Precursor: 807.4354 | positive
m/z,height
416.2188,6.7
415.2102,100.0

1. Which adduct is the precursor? [2M+Na]+
2. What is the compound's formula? C23H28N4O2
3. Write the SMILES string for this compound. O=C(NCc1cccc(-c2cccnc2)c1)N1CCCC(N2CCCC2=O)CC1
4. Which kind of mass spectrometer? Bruker timsTOF Pro 2
5. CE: 60 eV
6. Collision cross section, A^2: 267.6
